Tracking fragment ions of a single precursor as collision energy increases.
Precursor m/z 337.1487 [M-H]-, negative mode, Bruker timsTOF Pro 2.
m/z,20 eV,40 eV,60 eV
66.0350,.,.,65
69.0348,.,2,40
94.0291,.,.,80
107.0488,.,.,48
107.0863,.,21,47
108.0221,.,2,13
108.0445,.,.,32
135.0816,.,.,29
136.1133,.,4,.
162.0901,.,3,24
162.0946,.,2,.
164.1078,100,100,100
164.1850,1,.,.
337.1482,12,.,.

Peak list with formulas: 164.1078 C10H14NO-; 135.0816 C9H11O-; 108.0445 C6H6NO-; 107.0863 C8H11-; 107.0488 C7H7O-; 94.0291 C5H4NO-; 69.0348 C4H5O-; 66.0350 C4H4N-. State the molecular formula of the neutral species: C16H20F2N4O2. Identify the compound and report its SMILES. O=C(Nc1cnn(CC(F)F)c1)N1CCCCCC1c1ccco1.
